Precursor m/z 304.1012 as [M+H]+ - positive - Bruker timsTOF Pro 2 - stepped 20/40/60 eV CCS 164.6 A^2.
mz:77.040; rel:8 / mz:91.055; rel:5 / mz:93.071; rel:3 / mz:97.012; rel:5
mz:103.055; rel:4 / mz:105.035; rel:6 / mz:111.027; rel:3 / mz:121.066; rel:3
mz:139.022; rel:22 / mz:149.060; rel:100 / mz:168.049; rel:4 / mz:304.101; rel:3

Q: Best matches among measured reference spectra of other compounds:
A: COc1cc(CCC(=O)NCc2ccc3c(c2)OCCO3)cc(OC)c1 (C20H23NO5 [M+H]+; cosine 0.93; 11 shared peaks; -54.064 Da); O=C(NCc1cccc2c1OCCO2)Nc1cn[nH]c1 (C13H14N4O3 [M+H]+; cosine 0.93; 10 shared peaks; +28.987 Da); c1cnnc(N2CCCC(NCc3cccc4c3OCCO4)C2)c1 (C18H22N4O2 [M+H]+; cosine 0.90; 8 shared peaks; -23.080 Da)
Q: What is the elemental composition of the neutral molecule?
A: C16H17NO3S
Q: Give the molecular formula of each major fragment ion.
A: 149.060 C9H9O2+; 139.022 C7H7OS+; 105.035 C7H5O+; 91.055 C7H7+; 77.040 C6H5+
Q: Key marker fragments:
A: 91.055 = benzyl/tropylium, 77.040 = phenyl
Q: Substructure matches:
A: amide; benzene ring; thiophene
Q: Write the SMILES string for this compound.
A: c1cscc1CCC(=O)NCc1cccc2c1OCCO2
